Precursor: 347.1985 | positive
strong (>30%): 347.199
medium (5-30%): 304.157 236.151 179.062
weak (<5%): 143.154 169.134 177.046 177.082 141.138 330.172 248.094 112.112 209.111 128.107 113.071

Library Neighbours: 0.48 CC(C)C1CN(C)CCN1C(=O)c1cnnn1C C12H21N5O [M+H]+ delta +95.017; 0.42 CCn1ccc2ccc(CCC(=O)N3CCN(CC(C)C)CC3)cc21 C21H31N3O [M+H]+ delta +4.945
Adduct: [M+H]+
Candidate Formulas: C18H31ClO4 (+0.4 ppm), C17H31O5P (+0.9 ppm), C17H23FN6O (-1.5 ppm), C19H26F4O (-2.2 ppm), C16H27FN2O5 (+2.4 ppm); 19 CHNOPSFCl formulas within 5 ppm
Formula: C17H23FN6O
Rdbe: 9
Groups: amide, tertiary amine, aniline nitrogen, benzene ring, piperazine, aryl fluoride
Smiles: CC(C)CN1CCN(C(=O)c2n[nH]nc2Nc2ccccc2F)CC1
Name: {5-[(2-fluorophenyl)amino]-1H-1,2,3-triazol-4-yl}[4-(2-methylpropyl)piperazin-1-yl]methanone
Instrument: Orbitrap ID-X
Collision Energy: NCE 20%
